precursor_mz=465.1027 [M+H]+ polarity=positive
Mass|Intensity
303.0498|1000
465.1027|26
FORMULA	C21H20O12
NP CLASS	Shikimates and Phenylpropanoids > Flavonoids
SMILES	O=c1c(O)c(-c2ccc(O)c(O)c2)oc2cc(OC3OC(CO)C(O)C(O)C3O)cc(O)c12
NAME	Quercimeritrin
INSTRUMENT	Orbitrap ID-X
COLLISION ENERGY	NCE 20
